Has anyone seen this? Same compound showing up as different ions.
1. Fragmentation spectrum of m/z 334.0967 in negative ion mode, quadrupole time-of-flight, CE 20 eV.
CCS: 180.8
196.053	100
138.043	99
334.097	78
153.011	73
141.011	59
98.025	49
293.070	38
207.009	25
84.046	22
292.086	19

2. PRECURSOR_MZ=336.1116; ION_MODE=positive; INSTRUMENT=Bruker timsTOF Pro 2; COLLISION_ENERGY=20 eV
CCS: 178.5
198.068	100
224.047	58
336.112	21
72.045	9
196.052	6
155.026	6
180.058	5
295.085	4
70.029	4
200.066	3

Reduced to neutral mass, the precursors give 335.1040 from 334.0967 as [M-H]-, 335.1043 from 336.1116 as [M+H]+.
Composition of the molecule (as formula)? C16H18ClN3O3. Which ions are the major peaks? from the [M+H]+ precursor, 224.047 C11H11ClNO2+; 198.068 C10H13ClNO+; 196.052 C10H11ClNO+; 155.026 C8H8ClO+; 72.045 C3H6NO+. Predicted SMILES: c1cccc(C2CN(C(=O)Nc3c(C)noc3C)CCO2)c1Cl.
